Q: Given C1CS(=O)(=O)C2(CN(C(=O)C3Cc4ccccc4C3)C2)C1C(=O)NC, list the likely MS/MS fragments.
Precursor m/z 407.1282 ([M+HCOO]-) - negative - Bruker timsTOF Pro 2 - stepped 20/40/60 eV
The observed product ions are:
{"x": [134.0611, 136.0775, 160.0768, 240.1391, 269.1291, 295.1447, 297.1604, 361.1228], "int": [0.07, 0.04, 0.50, 0.02, 0.09, 0.49, 0.62, 1.00], "assignment": ["C8H8NO-", "C8H10NO-", "C10H10NO-", "C16H18NO-", "C16H17N2O2-", "C18H19N2O2-", "C18H21N2O2-", "C18H21N2O4S-"]}
CCS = 194.7
